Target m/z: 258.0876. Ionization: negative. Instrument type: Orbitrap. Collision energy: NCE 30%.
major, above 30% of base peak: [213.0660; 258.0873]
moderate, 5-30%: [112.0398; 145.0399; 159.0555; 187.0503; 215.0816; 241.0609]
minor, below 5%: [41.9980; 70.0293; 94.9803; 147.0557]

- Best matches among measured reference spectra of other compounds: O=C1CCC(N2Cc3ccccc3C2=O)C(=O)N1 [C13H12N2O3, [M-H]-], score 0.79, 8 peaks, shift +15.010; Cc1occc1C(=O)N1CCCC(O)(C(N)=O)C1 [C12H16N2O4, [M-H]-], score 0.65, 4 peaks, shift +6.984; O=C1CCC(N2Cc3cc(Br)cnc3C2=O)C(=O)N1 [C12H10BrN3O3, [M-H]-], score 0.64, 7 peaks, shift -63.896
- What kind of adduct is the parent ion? [M-H]-
- Monoisotopic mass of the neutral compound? 259.0957
- Formula: C13H13N3O3
- Fragmentation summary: 241.0609 C13H9N2O3-, 215.0816 C12H11N2O2-, 213.0660 C12H9N2O2-, 187.0503 C10H7N2O2-, 159.0555 C9H7N2O-, 145.0399 C8H5N2O-, 112.0398 C5H6NO2-, 41.9980 CNO-
- Anything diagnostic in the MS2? 41.9980 = cyanate
- What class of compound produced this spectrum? Organoheterocyclic compounds > Isoindoles and derivatives > Isoindolines
- Moieties: lactam, imide, aniline nitrogen, benzene ring
- 2D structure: Nc1cccc2c1CN(C1CCC(=O)NC1=O)C2=O
- Which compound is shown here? Lenalidomide
